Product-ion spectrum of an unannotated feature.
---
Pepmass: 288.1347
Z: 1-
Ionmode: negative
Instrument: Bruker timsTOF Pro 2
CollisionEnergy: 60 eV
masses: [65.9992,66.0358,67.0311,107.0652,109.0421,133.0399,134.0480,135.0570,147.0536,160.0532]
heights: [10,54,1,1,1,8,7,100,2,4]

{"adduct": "[M-H]-", "formula": "C15H19N3O3", "groups": "amide, morpholine, pyrimidine", "smiles": "O=C(c1cc(=O)[nH]c(C2CC2)n1)N1CCOCC1C1CC1"}
